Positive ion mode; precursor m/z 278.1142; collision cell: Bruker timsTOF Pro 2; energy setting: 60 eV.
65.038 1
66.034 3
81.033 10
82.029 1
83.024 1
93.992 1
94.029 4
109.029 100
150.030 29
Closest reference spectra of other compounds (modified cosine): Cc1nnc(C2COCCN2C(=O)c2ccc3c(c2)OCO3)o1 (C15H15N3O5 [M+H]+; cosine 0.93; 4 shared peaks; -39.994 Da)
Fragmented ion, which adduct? [M+H]+
Formulas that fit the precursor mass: C13H15N3O4 (+2.4 ppm), C16H14F3N (-3.3 ppm), C8H16ClN7O2 (+5.5 ppm), C11H12FN7O (-6.5 ppm), C13H18ClF2NO (+8.8 ppm); 22 CHNOPSFCl formulas within 10 ppm
Empirical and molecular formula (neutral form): C13H15N3O4
Top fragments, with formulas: 150.030 C6H4N3O2+; 109.029 C6H5O2+; 94.029 C5H4NO+; 81.033 C5H5O+
Canonical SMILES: CCOC(=O)c1cn(C)nc1NC(=O)c1occc1C
